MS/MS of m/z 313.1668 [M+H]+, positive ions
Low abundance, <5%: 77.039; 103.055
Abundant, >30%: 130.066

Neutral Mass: 312.1586
Formula: C17H20N4O2
Fragments: 130.066 C9H8N+
Groups: tertiary amine, benzene ring, indole, morpholine
Smiles: Cc1noc(C2CN(Cc3cccc4[nH]ccc34)CC(C)O2)n1
Instrument: Bruker timsTOF Pro 2
Collision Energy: 40 eV
Ccs: 178.6
